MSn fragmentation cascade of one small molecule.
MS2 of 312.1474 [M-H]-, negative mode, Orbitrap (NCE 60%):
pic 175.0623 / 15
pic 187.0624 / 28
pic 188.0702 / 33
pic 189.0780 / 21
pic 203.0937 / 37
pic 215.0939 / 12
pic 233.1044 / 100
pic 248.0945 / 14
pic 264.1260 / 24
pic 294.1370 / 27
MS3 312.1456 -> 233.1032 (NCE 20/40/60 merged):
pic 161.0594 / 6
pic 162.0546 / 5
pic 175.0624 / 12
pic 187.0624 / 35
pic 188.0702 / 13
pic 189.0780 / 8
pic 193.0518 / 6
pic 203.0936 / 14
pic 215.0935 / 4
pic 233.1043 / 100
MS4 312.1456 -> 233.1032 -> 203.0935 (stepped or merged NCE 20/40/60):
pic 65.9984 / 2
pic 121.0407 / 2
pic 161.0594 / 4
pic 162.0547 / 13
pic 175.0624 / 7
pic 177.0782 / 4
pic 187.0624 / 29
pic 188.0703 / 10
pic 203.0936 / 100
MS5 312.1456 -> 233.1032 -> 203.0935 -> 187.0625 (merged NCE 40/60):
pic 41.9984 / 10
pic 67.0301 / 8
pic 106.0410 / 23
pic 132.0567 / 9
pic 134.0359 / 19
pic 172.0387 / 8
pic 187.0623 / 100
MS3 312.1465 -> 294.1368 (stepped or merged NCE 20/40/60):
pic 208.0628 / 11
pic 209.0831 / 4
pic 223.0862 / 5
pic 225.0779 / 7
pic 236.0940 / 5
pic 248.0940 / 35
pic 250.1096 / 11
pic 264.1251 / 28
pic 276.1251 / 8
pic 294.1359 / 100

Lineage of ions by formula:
C16H18N5O2- -(C5H5N)-> C11H13N4O2- -(CH2O)-> C10H11N4O- -(CH4)-> C9H7N4O-
C16H18N5O2- -(H2O)-> C16H16N5O-
Question: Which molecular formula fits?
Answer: C16H19N5O2
Question: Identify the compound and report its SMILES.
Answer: Cc1nc(N2CCOCC2)nc(C)c1NC(=O)c1ccncc1
